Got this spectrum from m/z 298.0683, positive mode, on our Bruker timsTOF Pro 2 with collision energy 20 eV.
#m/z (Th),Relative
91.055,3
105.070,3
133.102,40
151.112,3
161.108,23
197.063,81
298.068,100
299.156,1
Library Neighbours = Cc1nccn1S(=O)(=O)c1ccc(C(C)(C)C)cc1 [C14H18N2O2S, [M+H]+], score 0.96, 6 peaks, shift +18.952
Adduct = [M+H]+
Neutral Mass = 297.0606
Candidate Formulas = C12H15N3O2S2 (+1.5 ppm), C9H13F6NOS (-4.0 ppm), C7H7F4N7O2 (+4.3 ppm), C14H16ClNO2S (+6.7 ppm), C12H12FN3O3S (+9.0 ppm); 52 CHNOPSFCl formulas within 10 ppm
Formula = C12H15N3O2S2
Precursor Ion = C12H16N3O2S2+
Rdbe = 7
Groups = sulfonamide; benzene ring
Smiles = CC(C)(C)c1ccc(S(=O)(=O)Nc2nncs2)cc1
